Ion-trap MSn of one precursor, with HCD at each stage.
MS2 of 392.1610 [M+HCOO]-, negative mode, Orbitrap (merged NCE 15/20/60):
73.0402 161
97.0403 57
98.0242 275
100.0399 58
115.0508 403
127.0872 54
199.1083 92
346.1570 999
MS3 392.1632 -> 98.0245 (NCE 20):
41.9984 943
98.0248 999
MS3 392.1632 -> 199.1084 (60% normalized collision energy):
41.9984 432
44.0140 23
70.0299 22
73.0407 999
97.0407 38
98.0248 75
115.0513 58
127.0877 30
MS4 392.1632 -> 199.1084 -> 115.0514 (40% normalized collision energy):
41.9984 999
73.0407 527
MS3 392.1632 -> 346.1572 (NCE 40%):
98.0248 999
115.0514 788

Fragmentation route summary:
C19H23FN3O5- -(C15H19FN2O3)-> C4H4NO2-
C19H23FN3O5- -(C10H8FNO2)-> C9H15N2O3- -(C5H8O)-> C4H7N2O2-
C19H23FN3O5- -(CH2O2)-> C18H21FN3O3-
Question: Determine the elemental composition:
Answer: C18H22FN3O3
Question: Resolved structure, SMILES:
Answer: CC(=O)NC(Cc1c[nH]c2cc(F)ccc12)C(=O)N1CCC(CO)C1
